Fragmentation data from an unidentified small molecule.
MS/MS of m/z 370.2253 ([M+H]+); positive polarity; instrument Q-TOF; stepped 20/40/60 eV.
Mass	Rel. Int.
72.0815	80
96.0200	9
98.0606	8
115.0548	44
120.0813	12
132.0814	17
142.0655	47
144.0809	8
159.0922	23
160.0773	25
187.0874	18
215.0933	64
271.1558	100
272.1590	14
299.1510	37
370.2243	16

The [M+H]+ assignment implies a neutral mass of 370.2253 - 1.0073 = 369.2180 Da.
Candidate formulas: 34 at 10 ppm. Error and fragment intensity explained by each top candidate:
C20H27N5O2 +4.2 ppm, 92%
C20H35NOS2 +5.5 ppm, 63%
C15H28ClN9 +6.5 ppm, 86%
C19H31NO6 +7.8 ppm, 63%
The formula C20H27N5O2 best accounts for the observed fragments, at +4.2 ppm and RDBE 10.
Proposed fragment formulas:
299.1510 C16H19N4O2+, loss of pyrrolidine (C4H9N)
271.1558 C15H19N4O+, loss of C5H9NO
215.0933 C11H11N4O+, loss of C9H17NO
187.0874 C11H11N2O+, loss of C9H17N3O
160.0773 C10H10NO+, loss of C10H18N4O
159.0922 C10H11N2+, loss of C10H17N3O2
142.0655 C10H8N+, loss of C10H20N4O2
115.0548 C9H7+, loss of C11H21N5O2
72.0815 C4H10N+, loss of C16H18N4O2
Give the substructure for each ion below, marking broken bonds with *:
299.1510 *C(=O)C(Cc1ccccc1)NC(=O)c1cn(C(C)(C)C)nn1
271.1558 *C(Cc1ccccc1)NC(=O)c1cn(C(C)(C)C)nn1
215.0933 *C(Cc1ccccc1)NC(=O)c1cn(*)nn1
72.0815 *N1CCCC1
Compound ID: 1-tert-butyl-N-[1-oxo-3-phenyl-1-(pyrrolidin-1-yl)propan-2-yl]-1H-1,2,3-triazole-4-carboxamide; molecular formula C20H27N5O2; SMILES c1cccc(CC(NC(=O)c2cn(C(C)(C)C)nn2)C(=O)N2CCCC2)c1
